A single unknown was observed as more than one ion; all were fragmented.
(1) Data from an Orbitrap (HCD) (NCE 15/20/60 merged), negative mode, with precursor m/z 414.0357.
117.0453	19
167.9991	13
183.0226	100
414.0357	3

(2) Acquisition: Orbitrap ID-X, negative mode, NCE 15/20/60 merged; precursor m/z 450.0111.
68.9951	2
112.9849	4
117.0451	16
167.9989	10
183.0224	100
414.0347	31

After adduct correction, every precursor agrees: 415.0430 from 414.0357 as [M-H]-, 415.0417 from 450.0111 as [M+Cl]-.
{"formula": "C16H18ClN3O4S2", "fragments": "from the [M+Cl]- precursor, 414.0347 C16H17ClN3O4S2-; 117.0451 C7H5N2-", "smiles": "CN1c2ccccc2N(CCNS(=O)(=O)Cc2ccc(Cl)cc2)S1(=O)=O"}
